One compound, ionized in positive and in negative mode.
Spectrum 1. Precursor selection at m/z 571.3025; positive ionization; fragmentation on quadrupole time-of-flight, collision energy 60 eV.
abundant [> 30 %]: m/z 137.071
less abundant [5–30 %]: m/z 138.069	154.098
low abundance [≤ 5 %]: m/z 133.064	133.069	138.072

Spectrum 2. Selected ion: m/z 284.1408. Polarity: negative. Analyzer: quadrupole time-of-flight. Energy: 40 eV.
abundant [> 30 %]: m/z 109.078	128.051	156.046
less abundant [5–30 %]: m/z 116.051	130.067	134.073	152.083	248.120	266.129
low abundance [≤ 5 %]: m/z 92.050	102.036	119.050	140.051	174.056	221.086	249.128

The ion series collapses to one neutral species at 285.1476 from 571.3025 as [2M+H]+; 285.1481 from 284.1408 as [M-H]-.
Formula: C16H19N3O2
Fragments: from the [2M+H]+ precursor, 154.098 C7H12N3O+, 137.071 C7H9N2O+, 133.064 C9H9O+
Smiles: OC1Cc2ccccc2C1NC(=O)c1cc(C(C)C)[nH]n1
